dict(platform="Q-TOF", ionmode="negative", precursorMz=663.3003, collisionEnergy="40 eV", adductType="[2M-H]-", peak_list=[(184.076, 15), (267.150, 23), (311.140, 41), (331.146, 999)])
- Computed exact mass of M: 332.1536
- What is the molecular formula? C18H21FN2O3
- What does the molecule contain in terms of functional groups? carboxylic acid; amide; benzene ring; indole; pyrrolidine
- Name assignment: 2-fluoro-2-{1-[3-(1-methyl-1H-indol-3-yl)propanoyl]pyrrolidin-3-yl}acetic acid
- Suggested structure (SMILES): Cn1cc(CCC(=O)N2CCC(C(F)C(=O)O)C2)c2ccccc21
